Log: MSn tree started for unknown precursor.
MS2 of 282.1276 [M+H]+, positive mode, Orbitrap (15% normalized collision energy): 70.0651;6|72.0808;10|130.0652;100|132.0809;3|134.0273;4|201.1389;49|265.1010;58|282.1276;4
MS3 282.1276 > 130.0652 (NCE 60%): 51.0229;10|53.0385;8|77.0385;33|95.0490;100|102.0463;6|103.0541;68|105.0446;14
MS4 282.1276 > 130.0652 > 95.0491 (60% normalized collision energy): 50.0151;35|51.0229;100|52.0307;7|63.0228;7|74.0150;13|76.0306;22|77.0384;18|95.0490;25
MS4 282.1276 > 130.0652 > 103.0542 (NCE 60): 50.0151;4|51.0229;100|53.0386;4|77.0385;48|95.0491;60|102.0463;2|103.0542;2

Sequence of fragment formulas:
C13H20N3O2S+ -(C4H12N2O2S)-> C9H8N+ -(CHN)-> C8H7+
- Identify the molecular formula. C13H19N3O2S
- Structure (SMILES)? O=S(=O)(NC1Cc2ccccc2C1N)N1CCCC1
